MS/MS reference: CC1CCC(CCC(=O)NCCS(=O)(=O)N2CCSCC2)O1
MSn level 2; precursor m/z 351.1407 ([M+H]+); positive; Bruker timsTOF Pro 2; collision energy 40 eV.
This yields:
- TALL [over 30%]: 81.0709 [C6H9+]	95.0864 [C7H11+]	123.0814 [C8H11O+]	126.0228	230.0854 [C10H16NO3S+]	248.0959 [C10H18NO4S+]
- MEDIUM [5 to 30%]: 104.0535 [C4H10NS+]	166.1234 [C10H16NO+]
CCS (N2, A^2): 185.9
